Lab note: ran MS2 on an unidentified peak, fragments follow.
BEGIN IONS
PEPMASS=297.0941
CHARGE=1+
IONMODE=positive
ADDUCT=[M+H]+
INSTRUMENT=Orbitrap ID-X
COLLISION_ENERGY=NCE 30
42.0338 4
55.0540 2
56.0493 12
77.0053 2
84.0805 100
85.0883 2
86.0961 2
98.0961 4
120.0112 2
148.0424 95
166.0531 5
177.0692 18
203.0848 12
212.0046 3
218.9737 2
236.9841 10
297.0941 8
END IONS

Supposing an [M+H]+ ion, M works out to 297.0941 - 1.0073 = 296.0868 Da.
Neutral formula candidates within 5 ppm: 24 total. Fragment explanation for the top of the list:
C8H14F2N6O2S +0.4 ppm, 96%
C10H20N2O4S2 +1.3 ppm, 96%
C9H18FN4O2PS -1.3 ppm, 95%
C16H10F2N4 -1.8 ppm, 55%
C11H13FN6OS +4.3 ppm, 58%
Coverage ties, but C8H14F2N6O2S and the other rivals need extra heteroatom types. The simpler C10H20N2O4S2 is right (+1.3 ppm; RDBE 2).
Fragment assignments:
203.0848 C8H15N2O2S+, loss of C2H6O2S
177.0692 C6H13N2O2S+, loss of C4H8O2S
148.0424 C5H10NO2S+, loss of C5H11NO2S
84.0805 C5H10N+, loss of C5H11NO4S2; tetrahydropyridinium (piperidine type)
56.0493 C3H6N+, loss of C7H15NO4S2
Cleaved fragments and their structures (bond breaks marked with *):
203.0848 *C1CN(S(=O)(=O)N2CCCCC2)C1
84.0805 *N1CCCCC1
56.0493 *C1CN(*)C1
Compound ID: 1-{[3-(ethanesulfonyl)azetidin-1-yl]sulfonyl}piperidine; molecular formula C10H20N2O4S2; SMILES CCS(=O)(=O)C1CN(S(=O)(=O)N2CCCCC2)C1
